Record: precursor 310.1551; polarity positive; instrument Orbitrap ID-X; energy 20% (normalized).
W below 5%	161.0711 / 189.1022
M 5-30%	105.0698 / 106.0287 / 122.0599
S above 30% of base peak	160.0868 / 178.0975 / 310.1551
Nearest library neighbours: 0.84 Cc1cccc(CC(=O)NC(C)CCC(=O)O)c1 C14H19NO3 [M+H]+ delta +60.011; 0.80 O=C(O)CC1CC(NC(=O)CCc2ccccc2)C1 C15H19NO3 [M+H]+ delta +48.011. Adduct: [M+H]+. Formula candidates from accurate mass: C18H19N3O2 (+0.3 ppm), C10H21ClFN7O (-0.6 ppm), C11H19N9S (-1.9 ppm), C15H23ClF3N (+2.3 ppm); 13 CHNOPSFCl formulas within 5 ppm. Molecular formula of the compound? C18H19N3O2. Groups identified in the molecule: amide, alcohol, benzene ring, pyridine. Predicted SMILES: C1C(C)=NN(C(=O)Cc2ccc(C)cc2)C1(O)c1cccnc1.
